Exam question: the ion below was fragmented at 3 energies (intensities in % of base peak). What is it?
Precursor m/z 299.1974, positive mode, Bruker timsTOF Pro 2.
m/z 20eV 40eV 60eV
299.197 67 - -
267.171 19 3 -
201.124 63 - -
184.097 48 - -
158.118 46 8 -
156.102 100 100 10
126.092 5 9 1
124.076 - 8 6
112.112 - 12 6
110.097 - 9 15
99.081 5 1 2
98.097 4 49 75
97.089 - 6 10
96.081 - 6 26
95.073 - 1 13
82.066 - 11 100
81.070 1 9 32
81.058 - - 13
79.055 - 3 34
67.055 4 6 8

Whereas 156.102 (C8H14NO2+) is the most intense fragment under gentle conditions, 82.066 (C5H8N+) prevails under harsh ones.
- Adduct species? [M+H]+
- Key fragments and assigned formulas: 267.171 C14H23N2O3+, 201.124 C9H17N2O3+, 184.097 C9H14NO3+, 158.118 C8H16NO2+, 156.102 C8H14NO2+, 112.112 C7H14N+, 110.097 C7H12N+, 98.097 C6H12N+
- Neutral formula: C15H26N2O4
- Compound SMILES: COCC(NC(=O)N1CC(C)C(C)(C(=O)OC)C1)C1CC1
